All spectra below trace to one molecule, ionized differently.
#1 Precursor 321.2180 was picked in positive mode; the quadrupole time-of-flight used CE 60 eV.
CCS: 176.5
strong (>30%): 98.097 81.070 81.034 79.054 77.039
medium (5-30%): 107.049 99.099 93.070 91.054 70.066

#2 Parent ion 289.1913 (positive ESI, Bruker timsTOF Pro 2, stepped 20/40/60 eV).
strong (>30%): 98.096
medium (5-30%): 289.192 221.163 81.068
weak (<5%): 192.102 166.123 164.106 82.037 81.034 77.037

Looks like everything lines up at 320.2107 from 321.2180 as [M+H]+, 320.2102 from 289.1913 as [M+H-CH3OH]+ neutral.
- Formula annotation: C18H28N2O3
- Assign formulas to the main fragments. from the [M+H-CH3OH]+ precursor, 221.163 C13H21N2O+; 166.123 C10H16NO+; 98.096 C6H12N+; 77.037 C6H5+
- Inferred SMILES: COC1CCC(NC(=O)N2CCCCCC2c2ccco2)CC1
